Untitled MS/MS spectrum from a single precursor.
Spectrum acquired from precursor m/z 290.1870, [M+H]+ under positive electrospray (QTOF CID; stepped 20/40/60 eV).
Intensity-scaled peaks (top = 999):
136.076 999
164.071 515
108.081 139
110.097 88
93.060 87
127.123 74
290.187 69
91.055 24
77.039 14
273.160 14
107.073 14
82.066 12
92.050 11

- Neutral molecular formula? C16H23N3O2
- Putative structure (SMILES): Cc1cc(C)c(CC(=O)NC2CC(N)C23CCC3)c(=O)[nH]1
